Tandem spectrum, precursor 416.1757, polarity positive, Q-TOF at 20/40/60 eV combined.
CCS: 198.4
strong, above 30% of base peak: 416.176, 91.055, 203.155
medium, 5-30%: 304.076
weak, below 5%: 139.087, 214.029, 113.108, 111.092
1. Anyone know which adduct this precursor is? [M+H]+
2. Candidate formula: C20H25N5O3S
3. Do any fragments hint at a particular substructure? 91.055 = benzyl/tropylium
4. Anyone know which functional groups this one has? tertiary amine; sulfonamide; urea; benzene ring; pyridine; pyrrolidine
5. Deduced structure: C(c1ccccc1)N1CC2CN(C(=O)Nc3ccc(S(=O)(=O)NC)cn3)CC2C1
